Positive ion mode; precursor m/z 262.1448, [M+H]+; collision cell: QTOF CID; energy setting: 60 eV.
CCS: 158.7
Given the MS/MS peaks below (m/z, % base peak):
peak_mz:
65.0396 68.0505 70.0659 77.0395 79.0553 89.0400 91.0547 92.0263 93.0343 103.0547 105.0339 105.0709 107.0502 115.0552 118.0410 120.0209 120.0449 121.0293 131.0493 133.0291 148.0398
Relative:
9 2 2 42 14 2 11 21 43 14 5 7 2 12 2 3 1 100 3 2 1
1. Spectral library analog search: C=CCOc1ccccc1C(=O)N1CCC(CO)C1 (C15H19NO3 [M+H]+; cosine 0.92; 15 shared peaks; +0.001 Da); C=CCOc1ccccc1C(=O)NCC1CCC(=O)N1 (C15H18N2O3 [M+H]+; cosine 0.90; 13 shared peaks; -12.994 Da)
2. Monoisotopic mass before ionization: 261.1365
3. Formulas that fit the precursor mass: C15H19NO3 (+3.9 ppm), C10H20ClN5O (+7.2 ppm), C8H16FN7O2 (+9.9 ppm); 11 CHNOPSFCl formulas within 10 ppm
4. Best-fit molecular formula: C15H19NO3
5. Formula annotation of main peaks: 121.0293 C7H5O2+, 93.0343 C6H5O+, 92.0263 C6H4O+, 79.0553 C6H7+, 77.0395 C6H5+
6. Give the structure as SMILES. C=CCOc1ccccc1C(=O)N1CC(COC)C1
